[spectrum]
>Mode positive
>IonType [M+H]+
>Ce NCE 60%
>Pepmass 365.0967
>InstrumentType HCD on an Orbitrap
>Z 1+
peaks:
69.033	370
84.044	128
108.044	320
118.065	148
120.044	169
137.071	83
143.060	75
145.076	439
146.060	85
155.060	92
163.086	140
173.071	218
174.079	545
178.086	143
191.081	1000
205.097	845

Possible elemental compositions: C17H17FN2O4S (+0.3 ppm), C12H20F3O7P (-1.2 ppm), C12H15ClF6N4 (+1.3 ppm), C28H12O (+1.7 ppm); 70 CHNOPSFCl formulas within 5 ppm. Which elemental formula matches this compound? C17H17FN2O4S. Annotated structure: COc1ccc(NS(=O)(=O)c2ccccc2F)cc1N1CCCC1=O.
